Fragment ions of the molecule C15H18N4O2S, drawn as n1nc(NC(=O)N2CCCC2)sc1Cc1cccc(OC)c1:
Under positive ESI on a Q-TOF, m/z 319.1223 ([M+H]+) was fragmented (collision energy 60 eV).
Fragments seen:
121.065 100 C8H9O+
91.054 47 C7H7+
85.970 44
98.060 23 C5H8NO+
139.992 21 C4H2N3OS+
83.991 20 C3H2NS+
77.039 15 C6H5+
78.046 9 C6H6+
165.025 6
72.081 4 C4H10N+
248.049 4 C11H10N3O2S+
138.015 4
132.082 3
132.047 3
103.054 3 C8H7+
149.030 3
188.028 3 C9H6N3S+
147.065 2
156.080 2
69.008 2 C2HN2O+
CCS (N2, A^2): 179.6
